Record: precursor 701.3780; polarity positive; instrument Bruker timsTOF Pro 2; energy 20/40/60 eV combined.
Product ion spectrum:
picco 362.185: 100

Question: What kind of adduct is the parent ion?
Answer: [2M+Na]+
Question: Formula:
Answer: C20H25N3O2
Question: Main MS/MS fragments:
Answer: 362.185 C20H25N3NaO2+
